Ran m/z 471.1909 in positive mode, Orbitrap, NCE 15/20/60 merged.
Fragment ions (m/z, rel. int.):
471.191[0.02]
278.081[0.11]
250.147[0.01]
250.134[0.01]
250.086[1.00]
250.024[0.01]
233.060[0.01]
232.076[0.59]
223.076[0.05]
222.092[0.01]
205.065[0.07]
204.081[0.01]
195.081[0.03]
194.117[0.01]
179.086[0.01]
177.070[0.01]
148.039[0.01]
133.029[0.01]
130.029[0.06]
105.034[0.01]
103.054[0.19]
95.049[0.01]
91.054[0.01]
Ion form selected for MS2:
[M+H]+
Candidate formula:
C28H26N2O5
Structure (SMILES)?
CCCCOC(=O)c1ccc(NC(=O)C(Cc2ccccc2)N2C(=O)c3ccccc3C2=O)cc1
